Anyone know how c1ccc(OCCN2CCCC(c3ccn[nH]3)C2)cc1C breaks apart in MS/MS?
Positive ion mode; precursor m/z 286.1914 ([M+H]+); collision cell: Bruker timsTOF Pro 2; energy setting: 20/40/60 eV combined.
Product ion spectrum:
286.1921 100; 178.1346 20; 135.0901 12; 120.0686 12; 119.0609 7; 107.0607 5; 96.0810 11; 81.0448 13
